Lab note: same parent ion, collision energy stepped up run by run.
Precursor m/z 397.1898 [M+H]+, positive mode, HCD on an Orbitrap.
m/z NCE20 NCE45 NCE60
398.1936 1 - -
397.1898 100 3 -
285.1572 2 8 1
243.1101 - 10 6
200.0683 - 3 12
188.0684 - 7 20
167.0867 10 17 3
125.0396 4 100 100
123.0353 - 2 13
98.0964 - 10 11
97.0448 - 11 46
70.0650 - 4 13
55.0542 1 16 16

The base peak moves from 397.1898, C21H25F4N2O+, at the lowest energy to 125.0396, C7H6FO+, at the highest.
Fragment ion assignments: 243.1101 C12H14F3N2+, 200.0683 C10H9F3N+, 188.0684 C9H9F3N+, 167.0867 C10H12FO+, 125.0396 C7H6FO+, 98.0964 C6H12N+, 97.0448 C6H6F+, 70.0650 C4H8N+
Elemental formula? C21H24F4N2O
Please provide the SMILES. Fc1ccc(OCCCCN2CCN(c3cccc(C(F)(F)F)c3)CC2)cc1
